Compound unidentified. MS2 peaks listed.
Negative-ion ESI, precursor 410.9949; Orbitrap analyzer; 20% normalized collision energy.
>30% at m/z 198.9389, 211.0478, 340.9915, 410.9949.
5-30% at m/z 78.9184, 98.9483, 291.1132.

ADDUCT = [M-H]-
FORMULA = C17H12BrF3N2O2
SMILES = O=C(c1ccccc1)N1N=C(c2cccc(Br)c2)CC1(O)C(F)(F)F
